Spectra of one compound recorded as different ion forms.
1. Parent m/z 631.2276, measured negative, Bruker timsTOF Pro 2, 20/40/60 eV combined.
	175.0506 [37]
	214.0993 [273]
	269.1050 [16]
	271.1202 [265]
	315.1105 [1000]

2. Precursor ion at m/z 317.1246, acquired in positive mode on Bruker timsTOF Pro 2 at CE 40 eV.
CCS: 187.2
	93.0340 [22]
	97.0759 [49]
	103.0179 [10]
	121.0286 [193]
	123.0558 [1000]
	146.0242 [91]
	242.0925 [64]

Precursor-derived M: 316.1174 from 631.2276 as [2M-H]-, 316.1173 from 317.1246 as [M+H]+.
Question: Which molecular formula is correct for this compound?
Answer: C15H16N4O4
Question: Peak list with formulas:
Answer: from the [2M-H]- precursor, 315.1105 C15H15N4O4-; 271.1202 C14H15N4O2-; 214.0993 C12H12N3O-; 175.0506 C9H7N2O2-
Question: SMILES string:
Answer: Cc1cc(C(=O)Nc2ccc(C(=O)NCC(=O)O)cc2)n(C)n1
